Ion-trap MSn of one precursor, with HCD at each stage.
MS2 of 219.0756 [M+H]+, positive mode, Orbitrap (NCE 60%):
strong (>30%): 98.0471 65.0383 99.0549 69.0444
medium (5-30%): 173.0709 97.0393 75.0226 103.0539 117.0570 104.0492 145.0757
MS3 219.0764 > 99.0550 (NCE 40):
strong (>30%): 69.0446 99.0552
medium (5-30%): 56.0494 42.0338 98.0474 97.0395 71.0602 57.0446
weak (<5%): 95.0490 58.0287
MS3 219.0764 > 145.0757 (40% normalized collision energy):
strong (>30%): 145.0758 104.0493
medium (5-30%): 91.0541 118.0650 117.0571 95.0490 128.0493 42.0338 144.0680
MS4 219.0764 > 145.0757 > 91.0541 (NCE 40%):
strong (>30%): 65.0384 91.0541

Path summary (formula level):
C11H11N2O3+ -(C7H4O2)-> C4H7N2O+
C11H11N2O3+ -(C2H2O3)-> C9H9N2+ -(C2H2N2)-> C7H7+
Neutral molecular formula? C11H10N2O3
Which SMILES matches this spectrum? Cn1ccnc1Oc1cccc(C(=O)O)c1
